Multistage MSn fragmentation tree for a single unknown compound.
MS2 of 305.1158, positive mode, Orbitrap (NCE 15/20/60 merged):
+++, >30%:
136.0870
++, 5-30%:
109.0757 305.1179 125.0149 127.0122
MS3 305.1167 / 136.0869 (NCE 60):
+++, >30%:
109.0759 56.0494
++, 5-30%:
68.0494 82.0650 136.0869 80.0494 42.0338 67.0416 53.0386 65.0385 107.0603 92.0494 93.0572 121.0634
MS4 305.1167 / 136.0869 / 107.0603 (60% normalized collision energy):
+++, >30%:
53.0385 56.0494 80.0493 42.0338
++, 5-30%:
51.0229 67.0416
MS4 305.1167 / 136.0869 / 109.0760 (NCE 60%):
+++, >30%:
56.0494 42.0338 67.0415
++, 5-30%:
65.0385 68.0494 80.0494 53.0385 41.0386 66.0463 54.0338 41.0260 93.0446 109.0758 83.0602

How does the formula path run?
C15H18ClN4O+, minus C8H8ClNO gives C7H10N3+, minus CH3N gives C6H7N2+
C15H18ClN4O+, minus C8H8ClNO gives C7H10N3+, minus CHN gives C6H9N2+
1. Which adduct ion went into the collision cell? [M+H]+
2. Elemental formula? C15H17ClN4O
3. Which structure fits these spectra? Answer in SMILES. Cn1ncc2c1CCNC2C(=O)NCc1ccc(Cl)cc1
4. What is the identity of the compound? N-[(4-chlorophenyl)methyl]-1-methyl-1H,4H,5H,6H,7H-pyrazolo[4,3-c]pyridine-4-carboxamide
